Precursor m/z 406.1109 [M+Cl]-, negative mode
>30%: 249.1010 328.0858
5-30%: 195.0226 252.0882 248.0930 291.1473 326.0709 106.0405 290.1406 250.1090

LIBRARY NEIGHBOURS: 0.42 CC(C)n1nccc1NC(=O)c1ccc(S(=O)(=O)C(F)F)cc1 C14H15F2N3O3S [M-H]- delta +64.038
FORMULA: C18H21N5O2S
CLASS: Benzenesulfonyl compounds
SMILES: Cc1ncc(-c2ccnc(Nc3ccc(S(C)(=O)=O)cc3)n2)n1C(C)C
INSTRUMENT: Orbitrap ID-X
COLLISION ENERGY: NCE 60
